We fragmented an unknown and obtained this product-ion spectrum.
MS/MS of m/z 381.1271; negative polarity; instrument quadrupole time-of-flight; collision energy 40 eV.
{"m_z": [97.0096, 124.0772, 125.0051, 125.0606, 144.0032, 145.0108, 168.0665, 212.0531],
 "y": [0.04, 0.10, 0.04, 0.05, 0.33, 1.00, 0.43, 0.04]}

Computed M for [M-H]-: 381.1271 + 1.0073 = 382.1344
Of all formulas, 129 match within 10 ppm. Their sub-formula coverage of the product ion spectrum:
C16H23ClN6OS +0.3 ppm, 100%
C18H20F2N2O5 +0.9 ppm, 100%
C13H18N8O6 -1.4 ppm, 100%
C21H22N2O3S -1.9 ppm, 100%
C15H21F3N2O6 -2.1 ppm, 100%
Tie-break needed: C18H20F2N2O5 = C13H18N8O6 on fragment coverage. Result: C18H20F2N2O5 (+0.9 ppm, RDBE 9).
Fragment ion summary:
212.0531 C10H8F2NO2-, loss of C8H11NO3
168.0665 C8H10NO3-, loss of C10H9F2NO2
145.0108 C6H3F2O2-, loss of C12H16N2O3
144.0032 C6H2F2O2-, loss of C12H17N2O3
125.0606 C7H9O2-, loss of C11H10F2N2O3
124.0772 C7H10NO-, loss of C11H9F2NO4
97.0096 C5H2FO-, loss of C13H17FN2O4
Result: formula C18H20F2N2O5, SMILES O=C(O)C1CCC(NC(=O)N2CC3Oc4c(F)ccc(F)c4OC3C2)CC1
Stereoisomers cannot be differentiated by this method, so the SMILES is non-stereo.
